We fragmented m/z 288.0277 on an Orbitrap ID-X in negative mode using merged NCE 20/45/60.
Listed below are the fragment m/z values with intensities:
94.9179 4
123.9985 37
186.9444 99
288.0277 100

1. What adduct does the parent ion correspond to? [M-H]-
2. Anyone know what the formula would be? C11H16NO2PS2
3. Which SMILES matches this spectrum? COc1ccc(P(=S)(S)N2CCOCC2)cc1
